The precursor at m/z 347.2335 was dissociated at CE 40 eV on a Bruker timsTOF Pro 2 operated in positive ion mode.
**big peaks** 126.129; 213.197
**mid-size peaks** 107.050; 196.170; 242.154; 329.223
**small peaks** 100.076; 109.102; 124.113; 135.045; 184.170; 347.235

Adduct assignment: [M+H]+
Anyone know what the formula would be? C20H30N2O3
In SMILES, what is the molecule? O=C(Cc1ccccc1O)N1CCC(CCCN2CCOCC2)CC1
